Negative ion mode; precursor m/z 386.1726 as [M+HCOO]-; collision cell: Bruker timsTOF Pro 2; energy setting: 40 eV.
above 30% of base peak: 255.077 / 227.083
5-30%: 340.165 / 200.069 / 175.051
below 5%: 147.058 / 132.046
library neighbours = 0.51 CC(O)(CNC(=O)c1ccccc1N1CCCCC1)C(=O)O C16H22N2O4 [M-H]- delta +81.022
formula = C19H23N3O3
precursor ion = C20H24N3O5-
fragments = 340.165 C19H22N3O3-, 255.077 C14H11N2O3-, 227.083 C13H11N2O2-
neutral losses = CH2O2 (formic acid from the adduct) to 340.165
smiles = C1(N(C)C(=O)NCc2cccc(C(=O)NCc3ccco3)c2)CCC1
